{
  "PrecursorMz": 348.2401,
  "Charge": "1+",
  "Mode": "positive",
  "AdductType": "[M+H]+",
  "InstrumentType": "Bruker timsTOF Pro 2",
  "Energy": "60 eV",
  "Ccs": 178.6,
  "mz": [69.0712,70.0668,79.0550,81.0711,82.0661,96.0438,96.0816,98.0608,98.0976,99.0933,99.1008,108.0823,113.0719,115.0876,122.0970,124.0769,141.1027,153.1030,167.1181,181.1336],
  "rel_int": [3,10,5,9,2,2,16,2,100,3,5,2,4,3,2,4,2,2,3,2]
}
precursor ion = C18H30N5O2+
formula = C18H29N5O2
rdbe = 7
smiles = CC1CN(C(=O)CC(C)n2ccnc2)CCC1NC1CCCNC1=O
name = 3-({1-[3-(1H-imidazol-1-yl)butanoyl]-3-methylpiperidin-4-yl}amino)piperidin-2-one
